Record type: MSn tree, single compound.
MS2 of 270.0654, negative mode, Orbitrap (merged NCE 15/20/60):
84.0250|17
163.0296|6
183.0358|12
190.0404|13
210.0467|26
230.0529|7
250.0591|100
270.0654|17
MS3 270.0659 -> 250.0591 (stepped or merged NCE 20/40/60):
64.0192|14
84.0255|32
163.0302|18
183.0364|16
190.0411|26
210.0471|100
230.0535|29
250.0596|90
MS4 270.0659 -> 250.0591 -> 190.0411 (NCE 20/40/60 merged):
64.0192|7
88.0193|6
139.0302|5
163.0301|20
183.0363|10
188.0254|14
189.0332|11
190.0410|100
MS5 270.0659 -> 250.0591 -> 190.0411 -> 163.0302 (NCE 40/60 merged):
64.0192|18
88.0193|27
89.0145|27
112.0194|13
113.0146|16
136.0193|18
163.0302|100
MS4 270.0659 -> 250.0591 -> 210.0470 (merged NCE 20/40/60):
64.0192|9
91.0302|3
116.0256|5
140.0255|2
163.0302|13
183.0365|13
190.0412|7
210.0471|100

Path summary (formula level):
C12H8F4N3- -(FH)-> C12H7F3N3- -(F3H3)-> C12H4N3- -(CHN)-> C11H3N2-
C12H8F4N3- -(FH)-> C12H7F3N3- -(F2H2)-> C12H5FN3-
1. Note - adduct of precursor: [M-H]-
2. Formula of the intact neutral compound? C12H9F4N3
3. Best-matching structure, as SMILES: Fc1ccc2ncnc(NC3CC3C(F)(F)F)c2c1
